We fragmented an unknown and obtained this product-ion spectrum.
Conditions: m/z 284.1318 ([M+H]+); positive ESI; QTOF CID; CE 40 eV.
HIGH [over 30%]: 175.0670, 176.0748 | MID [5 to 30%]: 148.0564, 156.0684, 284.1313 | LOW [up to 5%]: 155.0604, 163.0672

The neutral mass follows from [M+H]+ as 284.1318 - 1.0073 = 283.1245 Da.
Candidates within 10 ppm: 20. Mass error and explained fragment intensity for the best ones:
C12H15F2N5O +0.2 ppm, 98%
C14H19ClFN3 -2.2 ppm, 74%
C9H16F3N5O2 -3.8 ppm, 79%
C15H14FN5 +4.2 ppm, 100%
C12H18FN5S -7.7 ppm, 98%
Final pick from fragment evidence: C15H14FN5, at +4.2 ppm, RDBE 11.
Here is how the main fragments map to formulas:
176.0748 C10H9FN2+, loss of C5H6N3
175.0670 C10H8FN2+, loss of C5H7N3
Proposed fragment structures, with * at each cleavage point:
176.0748 *Cc1ccc(-n2ccnc2)c(F)c1
175.0670 *Cc1ccc(-n2ccnc2)c(F)c1
Everything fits Cc1ccnc(NCc2ccc(-n3ccnc3)c(F)c2)n1, a C15H14FN5 molecule.
